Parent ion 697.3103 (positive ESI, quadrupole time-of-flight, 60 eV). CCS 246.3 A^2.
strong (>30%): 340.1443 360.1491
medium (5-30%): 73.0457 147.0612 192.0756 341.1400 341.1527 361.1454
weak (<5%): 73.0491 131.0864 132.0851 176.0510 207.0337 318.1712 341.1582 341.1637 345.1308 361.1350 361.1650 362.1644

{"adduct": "[2M+Na]+", "formula": "C17H21F2N3O2", "precursor_ion": "C34H42F4N6NaO4+", "name": "N-[2-(4,4-difluorocyclohexyl)ethyl]-7-methoxypyrazolo[1,5-a]pyridine-3-carboxamide", "smiles": "COc1cccc2c(C(=O)NCCC3CCC(F)(F)CC3)cnn12"}
